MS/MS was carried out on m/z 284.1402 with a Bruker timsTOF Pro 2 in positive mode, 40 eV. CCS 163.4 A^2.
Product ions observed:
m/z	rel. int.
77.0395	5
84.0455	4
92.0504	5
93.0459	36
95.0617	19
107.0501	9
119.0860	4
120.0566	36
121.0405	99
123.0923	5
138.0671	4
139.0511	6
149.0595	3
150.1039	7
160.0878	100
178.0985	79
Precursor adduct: [M+H]+
Possible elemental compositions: C13H18FN3O3 (-1.0 ppm), C16H17N3O2 (+3.0 ppm), C11H23FNO4P (-6.9 ppm); 20 CHNOPSFCl formulas within 10 ppm
Predicted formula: C16H17N3O2
Parent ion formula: C16H18N3O2+
From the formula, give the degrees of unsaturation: 10
Give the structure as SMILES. Cc1ccc(C(=O)N2Cc3ccccc3OC(C)C2)nn1
